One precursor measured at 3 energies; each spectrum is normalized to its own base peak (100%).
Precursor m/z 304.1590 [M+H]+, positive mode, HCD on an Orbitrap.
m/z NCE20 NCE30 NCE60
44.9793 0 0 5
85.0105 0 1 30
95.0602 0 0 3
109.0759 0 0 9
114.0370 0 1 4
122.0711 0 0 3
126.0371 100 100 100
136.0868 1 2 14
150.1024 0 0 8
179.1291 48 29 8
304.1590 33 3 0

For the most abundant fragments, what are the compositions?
179.1291 C9H15N4+; 136.0868 C7H10N3+; 126.0371 C6H8NS+
Give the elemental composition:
C15H21N5S
Structure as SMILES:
c1(N2CCN(Cc3sc(C)nc3C)CC2)ncncc1C
